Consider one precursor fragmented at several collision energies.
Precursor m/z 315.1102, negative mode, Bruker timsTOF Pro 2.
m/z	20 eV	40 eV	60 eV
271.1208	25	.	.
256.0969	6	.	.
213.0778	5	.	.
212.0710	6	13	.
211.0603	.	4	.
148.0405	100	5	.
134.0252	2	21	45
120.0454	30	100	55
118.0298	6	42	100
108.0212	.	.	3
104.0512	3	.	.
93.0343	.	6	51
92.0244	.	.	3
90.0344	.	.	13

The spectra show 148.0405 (C8H6NO2-) as the strongest signal at low energy, with 118.0298 (C7H4NO-) taking its place at high energy.
ADDUCT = [M-H]-
FRAGMENTS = 271.1208 C14H15N4O2-, 148.0405 C8H6NO2-, 134.0252 C7H4NO2-, 120.0454 C7H6NO-, 118.0298 C7H4NO-, 90.0344 C6H4N-
FORMULA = C15H16N4O4
SMILES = COCCn1ccc(NC(=O)Cn2c(=O)oc3ccccc32)n1
